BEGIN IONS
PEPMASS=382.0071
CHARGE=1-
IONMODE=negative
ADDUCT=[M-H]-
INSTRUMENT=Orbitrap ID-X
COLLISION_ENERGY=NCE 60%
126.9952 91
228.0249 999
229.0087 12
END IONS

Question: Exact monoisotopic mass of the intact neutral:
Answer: 383.0148
Question: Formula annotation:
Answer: C15H8ClF6NO2
Question: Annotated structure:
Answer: O=C(Nc1cc(C(F)(F)F)cc(C(F)(F)F)c1)c1cc(Cl)ccc1O
